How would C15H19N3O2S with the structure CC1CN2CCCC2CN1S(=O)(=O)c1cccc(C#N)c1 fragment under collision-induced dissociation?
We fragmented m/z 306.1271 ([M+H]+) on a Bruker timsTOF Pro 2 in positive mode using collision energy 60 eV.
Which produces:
high (> 30 %): [84.0819 [C5H10N+]]
mid (5–30 %): [82.0665 [C5H8N+] 102.0347 [C7H4N+]]
low (≤ 5 %): [96.0815 [C6H10N+] 110.0975 [C7H12N+] 125.1081 [C7H13N2+]]
